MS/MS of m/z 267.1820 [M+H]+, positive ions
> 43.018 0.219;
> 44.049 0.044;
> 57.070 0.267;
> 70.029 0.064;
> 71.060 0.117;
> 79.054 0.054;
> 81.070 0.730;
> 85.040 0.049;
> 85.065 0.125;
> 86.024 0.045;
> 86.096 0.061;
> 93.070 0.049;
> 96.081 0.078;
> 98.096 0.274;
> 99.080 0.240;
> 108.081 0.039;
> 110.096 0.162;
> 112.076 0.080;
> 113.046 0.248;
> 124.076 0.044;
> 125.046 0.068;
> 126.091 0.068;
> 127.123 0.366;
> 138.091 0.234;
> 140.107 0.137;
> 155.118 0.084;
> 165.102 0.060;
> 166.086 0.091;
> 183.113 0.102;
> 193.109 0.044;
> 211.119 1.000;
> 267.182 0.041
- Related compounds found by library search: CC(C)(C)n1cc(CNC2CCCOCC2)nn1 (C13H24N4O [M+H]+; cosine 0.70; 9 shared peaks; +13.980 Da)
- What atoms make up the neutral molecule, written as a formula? C13H22N4O2
- Interpreted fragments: 211.119 C9H15N4O2+, 98.096 C6H12N+, 81.070 C6H9+
- Any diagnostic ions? 57.070 = butyl cation
- Annotated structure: CC(C)(C)n1cc(C(=O)NCC2CCCCO2)nn1
- Instrument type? Orbitrap ID-X
- Which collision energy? NCE 30
